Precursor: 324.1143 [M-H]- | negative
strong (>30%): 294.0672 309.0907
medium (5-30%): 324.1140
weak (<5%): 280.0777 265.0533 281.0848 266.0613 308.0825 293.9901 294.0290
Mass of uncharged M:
325.1227
Based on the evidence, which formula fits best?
C18H16FN3O2
Which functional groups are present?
methoxy; aniline nitrogen; benzene ring; pyrazole; aryl fluoride
Can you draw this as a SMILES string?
COc1cc2c(cc1OC)-c1[nH]nc(Nc3cccc(F)c3)c1C2
Instrument:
Orbitrap ID-X
CE:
NCE 30%
